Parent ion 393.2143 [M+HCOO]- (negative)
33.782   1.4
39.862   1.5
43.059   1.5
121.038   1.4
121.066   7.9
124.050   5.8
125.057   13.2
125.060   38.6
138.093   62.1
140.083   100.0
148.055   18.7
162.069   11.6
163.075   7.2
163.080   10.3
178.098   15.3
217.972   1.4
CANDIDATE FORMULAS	C18H28N4O3 (-0.1 ppm), C11H28N10OS (-2.1 ppm), C16H25FN8 (-7.2 ppm), C18H28F4N2 (-7.9 ppm), C14H32N6S2 (+8.9 ppm); 20 CHNOPSFCl formulas within 10 ppm
FORMULA	C18H28N4O3
PRECURSOR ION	C19H29N4O5-
FRAGMENTS	178.098 C9H12N3O-; 162.069 C8H8N3O-; 140.083 C6H10N3O-; 138.093 C8H12NO-; 125.060 C7H9O2-
GROUPS	amide, alcohol
SMILES	Cn1nc(C2CC(O)C(CNC(=O)CC3=CCCCC3)C2)n(C)c1=O
INSTRUMENT	Bruker timsTOF Pro 2
COLLISION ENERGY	60 eV
CCS	199.4
